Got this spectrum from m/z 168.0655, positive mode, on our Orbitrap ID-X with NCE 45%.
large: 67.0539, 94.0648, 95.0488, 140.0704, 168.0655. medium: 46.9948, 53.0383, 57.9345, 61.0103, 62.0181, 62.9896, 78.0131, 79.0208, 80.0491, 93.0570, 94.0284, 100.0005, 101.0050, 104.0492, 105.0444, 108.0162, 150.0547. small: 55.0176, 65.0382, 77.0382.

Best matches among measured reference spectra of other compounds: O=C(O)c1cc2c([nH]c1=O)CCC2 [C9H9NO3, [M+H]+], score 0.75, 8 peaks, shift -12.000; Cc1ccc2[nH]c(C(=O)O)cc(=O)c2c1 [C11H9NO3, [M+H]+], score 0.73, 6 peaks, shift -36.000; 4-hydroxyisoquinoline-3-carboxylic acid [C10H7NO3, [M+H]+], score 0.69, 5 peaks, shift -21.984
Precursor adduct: [M+H]+
Possible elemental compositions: C8H9NO3 (-0.1 ppm), C6H11F2NS (+1.2 ppm)
Proposed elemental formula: C8H9NO3
For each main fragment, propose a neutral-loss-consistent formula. 150.0547 C8H8NO2+; 140.0704 C7H10NO2+; 104.0492 C7H6N+; 94.0648 C6H8N+; 94.0284 C5H4NO+; 93.0570 C6H7N+; 80.0491 C5H6N+
What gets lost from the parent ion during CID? H2O (water) to 150.0547, CO (carbon monoxide) to 140.0704
Resolved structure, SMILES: CCc1c[nH]c(=O)c(C(=O)O)c1
